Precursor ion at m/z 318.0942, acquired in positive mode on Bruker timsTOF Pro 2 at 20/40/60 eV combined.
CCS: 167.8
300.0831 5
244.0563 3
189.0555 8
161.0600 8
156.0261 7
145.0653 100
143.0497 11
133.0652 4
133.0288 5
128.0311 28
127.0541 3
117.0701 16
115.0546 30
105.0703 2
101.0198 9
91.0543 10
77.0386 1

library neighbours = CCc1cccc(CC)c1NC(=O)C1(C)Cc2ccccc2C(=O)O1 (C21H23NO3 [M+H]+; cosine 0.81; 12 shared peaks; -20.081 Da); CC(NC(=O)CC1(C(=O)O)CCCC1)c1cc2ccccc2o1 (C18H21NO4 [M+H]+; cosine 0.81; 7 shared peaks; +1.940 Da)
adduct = [M+H]+
candidate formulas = C17H13F2NO3 (+1.8 ppm), C8H18F2N5O2PS (-5.6 ppm), C13H20NO4PS (+5.9 ppm); 58 CHNOPSFCl formulas within 10 ppm
formula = C17H13F2NO3
fragments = 145.0653 C10H9O+; 128.0311 C6H4F2N+; 115.0546 C9H7+
name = N-(2,4-difluorophenyl)-3-methyl-1-oxo-3,4-dihydro-1H-2-benzopyran-3-carboxamide
smiles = CC1(C(=O)Nc2ccc(F)cc2F)Cc2ccccc2C(=O)O1
